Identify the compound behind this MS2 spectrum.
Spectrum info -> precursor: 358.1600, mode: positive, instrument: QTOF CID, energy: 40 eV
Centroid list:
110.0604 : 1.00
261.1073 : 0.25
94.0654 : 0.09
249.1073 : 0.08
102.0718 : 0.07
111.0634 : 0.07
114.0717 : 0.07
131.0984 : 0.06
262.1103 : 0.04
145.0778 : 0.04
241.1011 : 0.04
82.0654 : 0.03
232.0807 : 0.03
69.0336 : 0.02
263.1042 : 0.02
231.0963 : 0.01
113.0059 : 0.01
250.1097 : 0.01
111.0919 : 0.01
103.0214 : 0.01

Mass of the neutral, [M+H]+ basis: 358.1600 - 1.0073 = 357.1527 Da
Taking C16H24FN3O3S from the 64 candidates at 10 ppm (+1.4 ppm error, RDBE 6).
Fragment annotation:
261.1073 C11H18FN2O2S+, loss of C5H7NO
249.1073 C10H18FN2O2S+, loss of C6H7NO
110.0604 C6H8NO+, loss of C10H17FN2O2S
102.0718 C5H9FN+, loss of C11H16N2O3S
94.0654 C6H8N+, loss of C10H17FN2O3S
Proposed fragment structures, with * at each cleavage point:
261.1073 *CN1CC(F)CC1CNC(=O)C1(O)CCSC1
249.1073 *N1CC(F)CC1CNC(=O)C1(O)CCSC1
110.0604 *Cc1nc(C)c(C)o1
Output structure Cc1nc(CN2CC(F)CC2CNC(=O)C2(O)CCSC2)oc1C, formula C16H24FN3O3S.
